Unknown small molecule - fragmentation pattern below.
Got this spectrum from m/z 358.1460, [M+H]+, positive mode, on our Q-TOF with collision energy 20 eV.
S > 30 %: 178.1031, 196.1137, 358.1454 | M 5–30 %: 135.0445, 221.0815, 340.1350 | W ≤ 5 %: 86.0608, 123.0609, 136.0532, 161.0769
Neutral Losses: H2O (water) to 340.1350
Formula: C20H20FNO4
Smiles: CC1CN(C(=O)Cc2ccc(C(=O)O)cc2)CC(c2ccc(F)cc2)O1
Name: 4-{2-[2-(4-fluorophenyl)-6-methylmorpholin-4-yl]-2-oxoethyl}benzoic acid
